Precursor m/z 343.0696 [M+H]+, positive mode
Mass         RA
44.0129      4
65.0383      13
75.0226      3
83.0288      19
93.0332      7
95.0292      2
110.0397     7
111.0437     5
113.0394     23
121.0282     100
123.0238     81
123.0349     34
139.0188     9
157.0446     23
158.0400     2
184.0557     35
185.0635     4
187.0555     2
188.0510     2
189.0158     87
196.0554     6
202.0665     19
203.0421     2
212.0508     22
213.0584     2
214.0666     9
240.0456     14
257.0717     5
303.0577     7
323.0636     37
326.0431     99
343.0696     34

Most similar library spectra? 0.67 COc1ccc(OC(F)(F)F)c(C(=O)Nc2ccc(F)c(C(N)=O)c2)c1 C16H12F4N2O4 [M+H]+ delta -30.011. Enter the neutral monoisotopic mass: 342.0628. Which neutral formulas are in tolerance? C10H11ClF4N6O (+1.2 ppm), C15H10F4N2O3 (-1.3 ppm), C10H13F3N4O4S (+4.0 ppm), C12H11F5N2O4 (-4.6 ppm); 62 CHNOPSFCl formulas within 5 ppm. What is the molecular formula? C15H10F4N2O3. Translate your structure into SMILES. NC(=O)c1cc(NC(=O)c2ccccc2OC(F)(F)F)ccc1F. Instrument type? Orbitrap ID-X. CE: merged NCE 20/30/60.
